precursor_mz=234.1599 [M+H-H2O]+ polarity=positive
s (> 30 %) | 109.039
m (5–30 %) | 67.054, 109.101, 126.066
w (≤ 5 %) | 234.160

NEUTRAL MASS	251.1634
CANDIDATE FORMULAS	C13H21N3O2 (-0.8 ppm), C8H22ClN7 (+2.7 ppm)
FORMULA	C13H21N3O2
NAME	N-[(1-hydroxycycloheptyl)methyl]-1-methyl-1H-pyrazole-4-carboxamide
SMILES	Cn1cc(C(=O)NCC2(O)CCCCCC2)cn1
INSTRUMENT	Orbitrap ID-X
COLLISION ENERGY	NCE 30
